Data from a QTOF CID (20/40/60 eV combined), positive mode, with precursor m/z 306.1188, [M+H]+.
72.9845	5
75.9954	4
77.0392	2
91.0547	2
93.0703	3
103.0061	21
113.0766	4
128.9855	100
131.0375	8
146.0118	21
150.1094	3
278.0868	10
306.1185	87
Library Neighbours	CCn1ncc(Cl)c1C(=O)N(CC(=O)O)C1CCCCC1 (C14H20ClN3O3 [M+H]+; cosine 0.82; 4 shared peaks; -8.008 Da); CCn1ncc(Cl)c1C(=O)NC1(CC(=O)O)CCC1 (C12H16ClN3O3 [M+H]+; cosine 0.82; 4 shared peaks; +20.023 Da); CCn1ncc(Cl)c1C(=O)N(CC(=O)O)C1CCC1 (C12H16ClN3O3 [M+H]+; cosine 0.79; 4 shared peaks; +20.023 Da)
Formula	C13H18ClF2N3O
Smiles	CCn1ncc(Cl)c1C(=O)NC1(C(F)F)CCCCC1
